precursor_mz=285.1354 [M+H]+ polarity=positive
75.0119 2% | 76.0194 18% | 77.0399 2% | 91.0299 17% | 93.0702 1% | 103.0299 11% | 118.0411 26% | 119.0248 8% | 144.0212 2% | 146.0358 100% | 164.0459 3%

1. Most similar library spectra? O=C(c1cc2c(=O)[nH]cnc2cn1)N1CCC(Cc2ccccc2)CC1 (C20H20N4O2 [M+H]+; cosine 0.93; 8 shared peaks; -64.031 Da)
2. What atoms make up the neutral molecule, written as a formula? C15H16N4O2
3. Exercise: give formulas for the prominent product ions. 146.0358 C7H4N3O+; 118.0411 C6H4N3+; 76.0194 C5H2N+
4. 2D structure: O=C(NCC1(C2CC2)CC1)c1cc2c(=O)[nH]cnc2cn1
5. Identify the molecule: N-({[1,1'-bi(cyclopropane)]-1-yl}methyl)-4-oxo-3H,4H-pyrido[3,4-d]pyrimidine-6-carboxamide
6. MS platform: Bruker timsTOF Pro 2
7. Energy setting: 60 eV
